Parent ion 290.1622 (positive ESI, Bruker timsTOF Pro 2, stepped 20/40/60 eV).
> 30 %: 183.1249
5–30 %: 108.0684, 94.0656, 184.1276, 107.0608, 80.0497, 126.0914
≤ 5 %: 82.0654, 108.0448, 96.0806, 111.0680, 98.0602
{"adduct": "[M+H]+", "neutral_mass": "289.1539", "precursor_ion": "C14H20N5O2+", "fragments": "183.1249 C8H15N4O+; 108.0684 C6H8N2+; 107.0608 C6H7N2+; 94.0656 C6H8N+; 82.0654 C5H8N+; 80.0497 C5H6N+", "formula": "C14H19N5O2", "rdbe": "8", "groups": "amide; methoxy; pyrrolidine", "smiles": "COC1CN(C(=O)c2[nH]ccc2C)CC1c1cn(C)nn1", "name": "4-[(3S,4S)-4-methoxy-1-(3-methyl-1H-pyrrole-2-carbonyl)pyrrolidin-3-yl]-1-methyl-1H-1,2,3-triazole"}
